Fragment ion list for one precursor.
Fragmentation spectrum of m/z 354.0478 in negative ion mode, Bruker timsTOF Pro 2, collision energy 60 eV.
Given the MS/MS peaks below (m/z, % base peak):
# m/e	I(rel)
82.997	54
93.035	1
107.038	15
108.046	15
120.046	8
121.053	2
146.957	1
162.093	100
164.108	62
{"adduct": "[M-H]-", "formula": "C15H17NO5S2", "groups": "carboxylic acid, phenol, aniline nitrogen, sulfonamide, benzene ring, thiophene", "smiles": "C(C)(C)CN(c1cccc(O)c1)S(=O)(=O)c1cc(C(=O)O)cs1"}
